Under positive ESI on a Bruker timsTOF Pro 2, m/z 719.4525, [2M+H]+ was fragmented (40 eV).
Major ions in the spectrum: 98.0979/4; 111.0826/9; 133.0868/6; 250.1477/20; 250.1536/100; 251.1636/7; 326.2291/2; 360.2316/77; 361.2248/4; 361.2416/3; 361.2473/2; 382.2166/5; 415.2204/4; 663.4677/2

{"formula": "C20H29N3O3", "precursor_ion": "C40H59N6O6+", "groups": "amide, methoxy, pyridine, piperidine", "smiles": "CCC1(C)CC1C(=O)N1CC(NC(=O)c2cncc(OC)c2)CCC1C"}
